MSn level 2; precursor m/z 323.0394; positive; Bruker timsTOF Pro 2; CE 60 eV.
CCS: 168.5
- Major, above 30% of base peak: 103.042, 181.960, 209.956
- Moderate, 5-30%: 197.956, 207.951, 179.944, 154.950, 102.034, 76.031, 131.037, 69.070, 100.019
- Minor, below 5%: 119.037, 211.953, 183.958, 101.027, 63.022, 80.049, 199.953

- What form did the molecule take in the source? [M+H]+
- Which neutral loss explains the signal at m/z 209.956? C6H11NO
- Molecular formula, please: C14H15BrN2O2
- Structure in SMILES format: c1(Br)ccc2oc(CNC(=O)C(C)C3CC3)nc2c1
